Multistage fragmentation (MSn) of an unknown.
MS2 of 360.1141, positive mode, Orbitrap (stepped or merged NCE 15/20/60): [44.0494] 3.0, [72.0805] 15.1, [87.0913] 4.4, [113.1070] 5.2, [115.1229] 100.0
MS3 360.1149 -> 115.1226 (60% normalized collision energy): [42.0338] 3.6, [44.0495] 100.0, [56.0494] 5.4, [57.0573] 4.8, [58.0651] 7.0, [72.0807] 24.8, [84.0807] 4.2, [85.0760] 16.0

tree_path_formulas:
C15H23ClN3O3S+ -(C9H8ClNO3S)-> C6H15N2+
{"adduct": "[M+H]+", "formula": "C15H22ClN3O3S", "smiles": "CCN1CCN(C(=O)NCCS(=O)(=O)c2ccc(Cl)cc2)CC1"}
